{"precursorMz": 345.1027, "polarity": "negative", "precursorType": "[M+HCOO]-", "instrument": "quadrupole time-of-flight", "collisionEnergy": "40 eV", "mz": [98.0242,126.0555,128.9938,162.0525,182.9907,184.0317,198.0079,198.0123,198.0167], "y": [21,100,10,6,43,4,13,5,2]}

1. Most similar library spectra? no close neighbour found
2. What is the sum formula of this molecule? C14H18ClFN2O2
3. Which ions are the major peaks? 198.0123 C9H6ClFNO-; 184.0317 C9H8ClFN-; 182.9907 C8H3ClFNO-; 126.0555 C6H8NO2-; 98.0242 C4H4NO2-
4. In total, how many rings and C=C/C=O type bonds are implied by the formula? 6
5. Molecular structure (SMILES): CC(NC(=O)NC1(CO)CCC1)c1ccc(F)cc1Cl
